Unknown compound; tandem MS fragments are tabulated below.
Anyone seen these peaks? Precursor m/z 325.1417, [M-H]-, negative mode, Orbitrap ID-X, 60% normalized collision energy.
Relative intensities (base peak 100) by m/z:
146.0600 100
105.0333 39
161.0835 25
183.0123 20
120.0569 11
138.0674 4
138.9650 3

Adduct [M-H]- -> M = 325.1417 + 1.0073 = 326.1490 Da
5 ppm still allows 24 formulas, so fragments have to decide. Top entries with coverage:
C16H18N6O2 -0.5 ppm, 89%
C11H19ClN10 +2.2 ppm, 89%
C11H18F4N6O +3.5 ppm, 77%
C13H19FN6O3 -4.0 ppm, 89%
While C16H18N6O2 and C11H19ClN10 explain an equal share of the peaks, the assignment goes to C16H18N6O2 (-0.5 ppm, RDBE 11).
So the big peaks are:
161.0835 C8H9N4-, loss of C8H8N2O2
138.0674 C6H8N3O-, loss of C10H9N3O
120.0569 C6H6N3-, loss of C10H11N3O2
Fragment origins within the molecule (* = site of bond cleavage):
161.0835 *Nc1cnc2c(c1)c(C)nn2C
The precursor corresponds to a C16H18N6O2 species with structure COc1ncccc1CNC(=O)Nc1cnc2c(c1)c(C)nn2C.
